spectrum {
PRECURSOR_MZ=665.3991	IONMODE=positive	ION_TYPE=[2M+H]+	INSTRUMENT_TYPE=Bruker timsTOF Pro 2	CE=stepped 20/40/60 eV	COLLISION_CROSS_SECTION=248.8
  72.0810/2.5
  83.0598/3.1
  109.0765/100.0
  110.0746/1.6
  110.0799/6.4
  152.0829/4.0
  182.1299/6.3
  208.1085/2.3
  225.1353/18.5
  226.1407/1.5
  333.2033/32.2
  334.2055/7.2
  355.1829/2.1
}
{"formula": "C16H24N6O2", "precursor_ion": "C32H49N12O4+", "smiles": "CC(NC(=O)NC(c1nc(C2CC2)no1)C(C)C)c1cnn(C)c1"}
